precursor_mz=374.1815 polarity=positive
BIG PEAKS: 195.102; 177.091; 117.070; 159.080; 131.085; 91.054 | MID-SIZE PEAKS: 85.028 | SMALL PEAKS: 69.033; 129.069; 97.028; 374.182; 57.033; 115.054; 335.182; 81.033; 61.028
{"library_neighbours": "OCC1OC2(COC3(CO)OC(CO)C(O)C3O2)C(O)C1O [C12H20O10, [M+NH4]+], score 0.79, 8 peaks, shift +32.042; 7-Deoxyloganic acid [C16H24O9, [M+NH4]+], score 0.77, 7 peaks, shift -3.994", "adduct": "[M+NH4]+", "formula": "C17H24O8", "fragments": "195.102 C11H15O3+, 177.091 C11H13O2+, 159.080 C11H11O+, 131.085 C10H11+, 117.070 C9H9+, 91.054 C7H7+, 85.028 C4H5O2+, 69.033 C4H5O+", "rdbe": "6", "class": "Lipids and lipid-like molecules > Fatty Acyls > Fatty acyl glycosides", "smiles": "O=C(O)CC(CCc1ccccc1)OC1OC(CO)C(O)C(O)C1O", "main_family": "Lamiaceae", "instrument": "Orbitrap ID-X", "collision_energy": "stepped or merged NCE 15/20/60"}
